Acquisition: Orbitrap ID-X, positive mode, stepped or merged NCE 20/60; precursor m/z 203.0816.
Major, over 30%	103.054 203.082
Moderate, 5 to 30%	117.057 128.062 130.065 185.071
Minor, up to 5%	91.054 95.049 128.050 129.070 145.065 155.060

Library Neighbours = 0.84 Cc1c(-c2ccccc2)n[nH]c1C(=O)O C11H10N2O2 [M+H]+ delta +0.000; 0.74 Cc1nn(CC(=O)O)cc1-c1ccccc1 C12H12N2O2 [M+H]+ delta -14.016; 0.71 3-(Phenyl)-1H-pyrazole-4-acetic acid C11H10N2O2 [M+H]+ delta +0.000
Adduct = [M+H]+
Candidate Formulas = C11H10N2O2 (+0.5 ppm), C8H14ClF3 (+3.5 ppm), C6H11ClN6 (+4.7 ppm); 4 CHNOPSFCl formulas within 5 ppm
Formula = C11H10N2O2
Neutral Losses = H2O (water) to 185.071
Smiles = c1c(-c2ccccc2C)n[nH]c1C(=O)O
